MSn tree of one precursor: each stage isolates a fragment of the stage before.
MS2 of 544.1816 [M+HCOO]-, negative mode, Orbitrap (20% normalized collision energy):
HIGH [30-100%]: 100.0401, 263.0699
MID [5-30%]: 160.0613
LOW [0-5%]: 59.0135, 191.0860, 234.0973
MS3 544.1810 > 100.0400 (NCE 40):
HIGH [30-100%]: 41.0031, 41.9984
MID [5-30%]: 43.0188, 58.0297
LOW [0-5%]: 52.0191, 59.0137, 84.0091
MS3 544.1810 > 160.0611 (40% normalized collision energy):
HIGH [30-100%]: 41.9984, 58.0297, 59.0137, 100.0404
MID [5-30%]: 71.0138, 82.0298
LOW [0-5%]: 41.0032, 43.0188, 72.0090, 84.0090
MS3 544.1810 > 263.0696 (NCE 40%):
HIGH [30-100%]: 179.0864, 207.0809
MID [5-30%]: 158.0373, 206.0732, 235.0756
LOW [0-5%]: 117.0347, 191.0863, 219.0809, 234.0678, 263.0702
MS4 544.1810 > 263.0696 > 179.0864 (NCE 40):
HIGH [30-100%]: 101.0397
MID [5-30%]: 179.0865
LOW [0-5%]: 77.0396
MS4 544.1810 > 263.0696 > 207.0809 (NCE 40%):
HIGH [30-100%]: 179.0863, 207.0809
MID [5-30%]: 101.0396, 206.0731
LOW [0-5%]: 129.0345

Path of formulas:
C27H30NO11- -(C23H24O9)-> C4H6NO2-
C27H30NO11- -(C21H20O7)-> C6H10NO4-
C27H30NO11- -(C10H19NO8)-> C17H11O3- -(C3O3)-> C14H11-
C27H30NO11- -(C10H19NO8)-> C17H11O3- -(C2O2)-> C15H11O-
Formula: C26H29NO9
Smiles: COCC1OC(OC2OC(=O)C(C(O)c3ccccc3)=C2c2ccccc2)C(NC(C)=O)C(O)C1O
